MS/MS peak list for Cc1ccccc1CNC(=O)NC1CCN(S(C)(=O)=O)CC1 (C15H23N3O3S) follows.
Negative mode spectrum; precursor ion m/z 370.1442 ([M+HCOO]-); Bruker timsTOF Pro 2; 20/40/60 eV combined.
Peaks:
78.987, 6 = CH3O2S- / 93.998, 5 = CH4NO2S- / 177.070, 53 = C6H13N2O2S- / 178.066, 2 / 313.117, 4 / 324.139, 100 = C15H22N3O3S- / 370.144, 58
